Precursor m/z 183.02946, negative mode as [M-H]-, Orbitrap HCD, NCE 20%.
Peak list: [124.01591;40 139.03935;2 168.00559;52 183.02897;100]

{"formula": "C8H8O5", "smiles": "COc1ccc(C(=O)O)c(O)c1O", "name": "2,3-Dihydroxy-4-methoxybenzoic acid"}
